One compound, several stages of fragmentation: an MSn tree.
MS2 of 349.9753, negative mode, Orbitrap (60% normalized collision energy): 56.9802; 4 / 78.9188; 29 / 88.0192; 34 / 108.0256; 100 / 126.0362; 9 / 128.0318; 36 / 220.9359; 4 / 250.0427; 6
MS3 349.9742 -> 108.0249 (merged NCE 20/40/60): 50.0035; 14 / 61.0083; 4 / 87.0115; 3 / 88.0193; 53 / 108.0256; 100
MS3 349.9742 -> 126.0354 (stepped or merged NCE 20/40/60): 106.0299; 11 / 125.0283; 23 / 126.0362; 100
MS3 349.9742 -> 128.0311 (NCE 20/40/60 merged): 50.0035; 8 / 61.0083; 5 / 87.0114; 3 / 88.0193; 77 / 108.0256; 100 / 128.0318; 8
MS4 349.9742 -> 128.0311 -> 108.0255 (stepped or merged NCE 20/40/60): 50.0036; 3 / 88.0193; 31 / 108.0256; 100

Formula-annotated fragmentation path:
C14H7BrF2N3O- -(C8H4BrFN2O)-> C6H3FN-
C14H7BrF2N3O- -(C8H3BrN2O)-> C6H4F2N- -(FH)-> C6H3FN-
Adduct: [M-H]-
Formula: C14H8BrF2N3O
Smiles: Nc1ccc(F)c(C(=O)c2c[nH]c3ncc(Br)cc23)c1F
